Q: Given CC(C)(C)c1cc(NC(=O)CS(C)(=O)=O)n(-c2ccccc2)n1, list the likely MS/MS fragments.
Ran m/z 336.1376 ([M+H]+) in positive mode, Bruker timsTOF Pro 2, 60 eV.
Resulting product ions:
124.088|100
131.061|11
158.072|10 (C9H8N3+)
139.111|9
200.118|8 (C12H14N3+)
166.098|8 (C8H12N3O+)
214.134|7 (C13H16N3+)
96.056|7
